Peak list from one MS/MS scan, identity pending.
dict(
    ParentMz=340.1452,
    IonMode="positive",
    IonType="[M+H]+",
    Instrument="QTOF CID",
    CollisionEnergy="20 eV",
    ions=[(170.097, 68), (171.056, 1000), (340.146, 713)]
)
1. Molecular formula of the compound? C22H17N3O
2. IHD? 16
3. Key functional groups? urea, benzene ring, pyridine
4. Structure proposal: O=C(Nc1cnc2ccccc2c1)N(c1ccccc1)c1ccccc1
5. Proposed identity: 1,1-diphenyl-3-(quinolin-3-yl)urea
